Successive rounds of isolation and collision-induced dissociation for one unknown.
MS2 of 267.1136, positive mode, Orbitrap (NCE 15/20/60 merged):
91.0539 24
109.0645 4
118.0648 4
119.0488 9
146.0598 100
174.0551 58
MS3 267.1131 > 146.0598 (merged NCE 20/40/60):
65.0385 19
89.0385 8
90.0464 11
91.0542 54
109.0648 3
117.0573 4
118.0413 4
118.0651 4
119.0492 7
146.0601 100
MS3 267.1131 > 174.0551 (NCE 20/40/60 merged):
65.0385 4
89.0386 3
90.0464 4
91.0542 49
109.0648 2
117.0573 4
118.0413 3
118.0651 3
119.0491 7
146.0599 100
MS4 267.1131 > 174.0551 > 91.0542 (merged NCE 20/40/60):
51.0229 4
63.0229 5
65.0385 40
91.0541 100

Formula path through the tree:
C16H15N2O2+ -(C7H7NO)-> C9H8NO+
C16H15N2O2+ -(C6H7N)-> C10H8NO2+ -(C3HNO2)-> C7H7+
Question: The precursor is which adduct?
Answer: [M+H]+
Question: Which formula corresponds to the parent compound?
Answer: C16H14N2O2
Question: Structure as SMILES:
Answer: c1ccc2c(c1)CN(CC(=O)Nc1ccccc1)C2=O
